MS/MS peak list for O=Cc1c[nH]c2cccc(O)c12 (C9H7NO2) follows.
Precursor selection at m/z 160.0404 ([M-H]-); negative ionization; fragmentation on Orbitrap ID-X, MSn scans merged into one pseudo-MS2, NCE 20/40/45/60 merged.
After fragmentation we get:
(41.9983, 4%)
(93.0344, 6%)
(102.0346, 7%)
(104.0504, 8%)
(120.0454, 7%)
(131.0374, 36%)
(132.0452, 69%)
(148.0402, 26%)
(158.0245, 9%)
(160.0401, 100%)
